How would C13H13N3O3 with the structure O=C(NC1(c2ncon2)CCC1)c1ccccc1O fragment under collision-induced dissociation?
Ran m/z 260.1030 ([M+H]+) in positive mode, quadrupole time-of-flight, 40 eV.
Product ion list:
121.0286 / 1.00 "C7H5O2+", 93.0334 / 0.18 "C6H5O+", 84.0807 / 0.06, 123.0548 / 0.04 "C6H7N2O+", 70.0646 / 0.04 "C4H8N+", 65.0382 / 0.03 "C5H5+"
Ion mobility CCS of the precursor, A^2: 153.2
